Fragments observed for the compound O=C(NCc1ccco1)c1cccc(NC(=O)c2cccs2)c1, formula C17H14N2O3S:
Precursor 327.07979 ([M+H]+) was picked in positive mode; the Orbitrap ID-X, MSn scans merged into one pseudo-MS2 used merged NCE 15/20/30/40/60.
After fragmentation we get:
53.03831 (4) "C4H5+" | 81.03307 (29) "C5H5O+" |
82.99489 (6) "C4H3S+" | 94.02859 (3) "C5H4NO+" |
110.98979 (100) "C5H3OS+" | 169.05218 (9) |
170.06000 (3) "C11H8NO+" | 201.02420 (3) "C11H7NOS+" |
202.03205 (11) "C11H8NOS+" | 230.02698 (70) "C12H8NO2S+" |
242.02703 (5) "C13H8NO2S+" | 259.05340 (10) "C13H11N2O2S+"
